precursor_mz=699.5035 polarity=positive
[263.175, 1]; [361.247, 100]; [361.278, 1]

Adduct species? [2M+Na]+. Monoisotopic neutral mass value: 338.2569. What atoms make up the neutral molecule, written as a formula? C19H34N2O3. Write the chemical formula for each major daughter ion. 361.247 C19H34N2NaO3+. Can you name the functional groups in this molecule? amide; alcohol; tertiary amine; piperazine. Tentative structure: CCC(C(=O)N1CCN(C2CCCC2O)CC1)C1(O)CCCCC1. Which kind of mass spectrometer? Bruker timsTOF Pro 2. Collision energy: 40 eV. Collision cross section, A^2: 280.9.
